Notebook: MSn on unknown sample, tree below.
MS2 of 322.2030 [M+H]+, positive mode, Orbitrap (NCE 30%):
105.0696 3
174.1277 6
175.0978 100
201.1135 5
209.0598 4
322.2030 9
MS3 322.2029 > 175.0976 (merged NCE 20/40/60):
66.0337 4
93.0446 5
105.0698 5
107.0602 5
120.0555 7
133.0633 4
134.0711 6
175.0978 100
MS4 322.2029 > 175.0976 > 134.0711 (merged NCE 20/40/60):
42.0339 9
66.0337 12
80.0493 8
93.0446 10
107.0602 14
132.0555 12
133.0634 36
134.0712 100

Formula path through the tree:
C19H24N5+ -(C10H13N)-> C9H11N4+ -(C2H3N)-> C7H8N3+
1. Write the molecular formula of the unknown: C19H23N5
2. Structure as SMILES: C(CN1CCN(c2nccn3nc(C)cc23)CC1)c1ccccc1
